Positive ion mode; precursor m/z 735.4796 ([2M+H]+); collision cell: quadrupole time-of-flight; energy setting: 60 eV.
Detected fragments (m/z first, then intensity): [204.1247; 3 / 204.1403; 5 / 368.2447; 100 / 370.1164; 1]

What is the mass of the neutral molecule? 367.2372
Empirical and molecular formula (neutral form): C21H29N5O
Formula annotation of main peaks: 368.2447 C21H30N5O+; 204.1403 C13H18NO+; 204.1247 C10H14N5+
Tentative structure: O=C(C1CCCC2CCCCC21)N1CCC(Nc2ccc3nccn3n2)C1
Exam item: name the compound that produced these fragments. 1-(decahydronaphthalene-1-carbonyl)-N-{imidazo[1,2-b]pyridazin-6-yl}pyrrolidin-3-amine
